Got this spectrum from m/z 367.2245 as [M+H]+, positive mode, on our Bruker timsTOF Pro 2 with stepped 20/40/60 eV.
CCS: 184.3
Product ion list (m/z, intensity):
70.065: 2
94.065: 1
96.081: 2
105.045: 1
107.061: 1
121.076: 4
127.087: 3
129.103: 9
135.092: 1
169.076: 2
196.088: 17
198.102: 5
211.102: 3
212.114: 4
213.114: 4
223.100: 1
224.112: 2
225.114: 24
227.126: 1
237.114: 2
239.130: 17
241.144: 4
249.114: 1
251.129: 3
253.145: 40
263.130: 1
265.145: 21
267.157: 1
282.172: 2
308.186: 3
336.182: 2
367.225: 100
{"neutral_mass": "366.2168", "precursor_ion": "C20H27N6O+", "fragments": "265.145 C16H17N4+, 253.145 C15H17N4+, 239.130 C14H15N4+, 225.114 C13H13N4+, 196.088 C12H10N3+", "formula": "C20H26N6O", "rdbe": "11", "groups": "amide, tertiary amine, aniline nitrogen, pyridine, pyrimidine", "smiles": "CNC(=O)CN1CCCN(c2nc(-c3cccnc3)nc3c2CCC3)CC1"}
